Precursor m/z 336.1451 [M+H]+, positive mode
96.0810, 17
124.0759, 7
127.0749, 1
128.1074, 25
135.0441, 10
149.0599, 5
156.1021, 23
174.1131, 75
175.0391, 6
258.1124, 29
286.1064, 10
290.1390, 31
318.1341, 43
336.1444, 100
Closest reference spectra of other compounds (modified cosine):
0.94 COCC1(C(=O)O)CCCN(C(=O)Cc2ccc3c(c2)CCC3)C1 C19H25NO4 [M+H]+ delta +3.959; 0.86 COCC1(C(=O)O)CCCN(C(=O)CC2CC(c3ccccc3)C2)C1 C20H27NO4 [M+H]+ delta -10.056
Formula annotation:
C17H21NO6
Fragmentation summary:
318.1341 C17H20NO5+; 290.1390 C16H20NO4+; 258.1124 C15H16NO3+; 174.1131 C8H16NO3+; 128.1074 C7H14NO+
Parent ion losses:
H2O (water) to 318.1341, CH2O2 (formic acid (or H2O + CO)) to 290.1390
Fingerprint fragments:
135.0441 = methylenedioxybenzyl or methoxybenzoyl
What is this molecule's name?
1-[2-(1,3-dioxaindan-5-yl)acetyl]-3-(methoxymethyl)piperidine-3-carboxylic acid
Please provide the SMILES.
COCC1(C(=O)O)CCCN(C(=O)Cc2ccc3c(c2)OCO3)C1
Instrument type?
Bruker timsTOF Pro 2
CE:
20 eV
CCS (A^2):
176.9
